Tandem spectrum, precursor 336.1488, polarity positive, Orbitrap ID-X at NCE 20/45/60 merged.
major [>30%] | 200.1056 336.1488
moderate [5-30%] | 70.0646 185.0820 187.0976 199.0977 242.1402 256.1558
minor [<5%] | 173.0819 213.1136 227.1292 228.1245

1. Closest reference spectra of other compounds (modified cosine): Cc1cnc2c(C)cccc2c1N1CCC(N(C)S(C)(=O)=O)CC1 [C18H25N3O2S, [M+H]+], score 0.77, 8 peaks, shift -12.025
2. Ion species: [M+H]+
3. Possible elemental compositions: C15H21N5O2S (-0.2 ppm), C12H25ClF3N3S (+1.6 ppm), C11H24ClF2N3O4 (-2.4 ppm), C8H24ClFN7O2P (+4.1 ppm); 23 CHNOPSFCl formulas within 5 ppm
4. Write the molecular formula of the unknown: C15H21N5O2S
5. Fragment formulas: 256.1558 C14H18N5+, 242.1402 C13H16N5+, 200.1056 C11H12N4+, 199.0977 C11H11N4+, 187.0976 C10H11N4+
6. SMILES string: Cc1nc(N2CCC(N(C)S(C)(=O)=O)CC2)c2ccncc2n1
